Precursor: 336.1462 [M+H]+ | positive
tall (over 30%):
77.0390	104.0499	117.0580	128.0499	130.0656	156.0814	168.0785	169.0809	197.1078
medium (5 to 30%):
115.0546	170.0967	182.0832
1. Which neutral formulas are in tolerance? C18H17N5O2 (+2.1 ppm), C15H21ClF3N3 (+3.9 ppm), C10H21F4N5OS (-4.1 ppm), C13H17F4N5O (+6.0 ppm), C15H18F5N3 (-9.4 ppm); 50 CHNOPSFCl formulas within 10 ppm
2. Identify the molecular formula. C18H17N5O2
3. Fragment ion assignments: 197.1078 C13H13N2+; 182.0832 C12H10N2+; 104.0499 C7H6N+; 77.0390 C6H5+
4. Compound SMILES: O=C(NCc1nn(-c2ccccc2)c2c1CCC2)c1ccc(=O)[nH]n1
5. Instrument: Bruker timsTOF Pro 2
6. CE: 60 eV
7. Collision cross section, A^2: 185.1
